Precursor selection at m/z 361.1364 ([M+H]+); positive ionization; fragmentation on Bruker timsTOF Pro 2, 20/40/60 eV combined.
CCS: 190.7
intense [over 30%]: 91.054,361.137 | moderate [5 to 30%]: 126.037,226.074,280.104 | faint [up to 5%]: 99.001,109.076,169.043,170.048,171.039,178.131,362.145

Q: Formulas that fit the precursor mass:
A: C19H18F2N2O3 (+1.6 ppm), C13H21ClN6O4 (-6.0 ppm), C16H22F2N2O3S (-7.8 ppm), C17H20N4O3S (+9.8 ppm); 96 CHNOPSFCl formulas within 10 ppm
Q: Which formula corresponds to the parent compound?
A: C19H18F2N2O3
Q: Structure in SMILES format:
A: O=C(c1cccc(N2CCOC2=O)c1)N(Cc1ccccc1)CC(F)F
